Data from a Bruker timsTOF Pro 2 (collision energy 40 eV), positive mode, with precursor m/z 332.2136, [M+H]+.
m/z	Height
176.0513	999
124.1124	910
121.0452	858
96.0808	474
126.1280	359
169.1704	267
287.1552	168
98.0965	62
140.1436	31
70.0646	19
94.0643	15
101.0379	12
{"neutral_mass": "331.2060", "formula": "C19H26FN3O", "precursor_ion": "C19H27FN3O+", "fragments": "287.1552 C17H20FN2O+; 176.0513 C10H7FNO+; 169.1704 C10H21N2+; 140.1436 C9H18N+; 126.1280 C8H16N+; 124.1124 C8H14N+; 98.0965 C6H12N+; 96.0808 C6H10N+", "neutral_losses": "C2H7N (dimethylamine or ethylamine) to 287.1552", "groups": "tertiary amine, benzene ring, piperidine, aryl fluoride", "smiles": "CN(C)CCC1CCN(Cc2ncc(-c3cccc(F)c3)o2)CC1"}
